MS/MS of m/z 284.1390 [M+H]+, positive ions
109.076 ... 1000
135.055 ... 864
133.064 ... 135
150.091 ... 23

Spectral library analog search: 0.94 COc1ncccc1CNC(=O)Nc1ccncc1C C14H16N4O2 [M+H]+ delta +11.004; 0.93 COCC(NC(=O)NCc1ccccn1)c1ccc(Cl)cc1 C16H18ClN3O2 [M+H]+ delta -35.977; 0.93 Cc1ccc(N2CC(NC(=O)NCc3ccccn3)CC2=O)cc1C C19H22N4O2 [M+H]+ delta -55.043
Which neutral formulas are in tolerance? C16H17N3O2 (-1.2 ppm), C11H17F4N3O (+3.3 ppm), C9H17N9S (-3.7 ppm), C11H20F3N3S (-4.5 ppm), C10H23Cl2N5 (-4.7 ppm); 11 CHNOPSFCl formulas within 5 ppm
What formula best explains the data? C16H17N3O2
Write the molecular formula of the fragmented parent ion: C16H18N3O2+
Q: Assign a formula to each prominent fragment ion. 135.055 C7H7N2O+; 133.064 C9H9O+; 109.076 C6H9N2+
DBE: 10
Deduced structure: Cc1cnccc1NC(=O)NC1c2ccccc2CC1O
Which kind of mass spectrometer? Orbitrap ID-X
Collision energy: NCE 30
